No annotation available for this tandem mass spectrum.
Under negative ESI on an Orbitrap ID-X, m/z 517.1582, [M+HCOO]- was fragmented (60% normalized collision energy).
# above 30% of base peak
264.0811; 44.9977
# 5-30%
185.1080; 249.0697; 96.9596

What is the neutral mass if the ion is [M+HCOO]-? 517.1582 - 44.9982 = 472.1600 Da.
163 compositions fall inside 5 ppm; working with C23H28N4O3S2 (-0.6 ppm; RDBE 12).
Diagnostic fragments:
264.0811 C12H14N3O2S-, loss of C12H15NO3S
96.9596 HO4S-, loss of C24H28N4OS
Fragment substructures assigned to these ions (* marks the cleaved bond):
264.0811 *N(*)S(=O)(=O)c1c(C)nn(-c2ccc(C)cc2)c1C
Identified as Cc1ccc(-n2nc(C)c(S(=O)(=O)N3CCC(C(=O)NCc4cccs4)CC3)c2C)cc1 (molecular formula C23H28N4O3S2).
